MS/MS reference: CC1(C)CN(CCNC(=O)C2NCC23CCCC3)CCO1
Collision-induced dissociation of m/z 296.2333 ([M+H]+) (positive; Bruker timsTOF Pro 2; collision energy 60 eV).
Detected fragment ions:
152.1080 12 C9H14NO+;
142.1228 8 C8H16NO+;
110.0968 100 C7H12N+;
109.0654 20 C7H9O+;
99.0558 16 C4H7N2O+;
95.0729 9 C6H9N+;
93.0706 8 C7H9+;
82.0649 9 C5H8N+;
81.0699 25 C6H9+;
79.0542 77 C6H7+;
77.0386 46 C6H5+;
72.0444 20 C3H6NO+
Collision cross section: 171.4
